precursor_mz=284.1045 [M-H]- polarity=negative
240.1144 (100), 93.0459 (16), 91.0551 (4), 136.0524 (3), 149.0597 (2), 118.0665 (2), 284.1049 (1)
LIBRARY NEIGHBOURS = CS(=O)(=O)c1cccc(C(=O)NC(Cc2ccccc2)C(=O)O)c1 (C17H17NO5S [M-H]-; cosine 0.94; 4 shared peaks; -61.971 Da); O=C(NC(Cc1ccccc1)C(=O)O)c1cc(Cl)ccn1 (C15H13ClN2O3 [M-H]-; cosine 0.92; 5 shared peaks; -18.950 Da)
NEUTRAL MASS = 285.1113
FORMULA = C15H15N3O3
FRAGMENTS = 240.1144 C14H14N3O-; 93.0459 C5H5N2-; 91.0551 C7H7-
SMILES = Cc1nccc(C(=O)NC(Cc2ccccc2)C(=O)O)n1
INSTRUMENT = Bruker timsTOF Pro 2
COLLISION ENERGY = 20/40/60 eV combined
CCS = 169.1
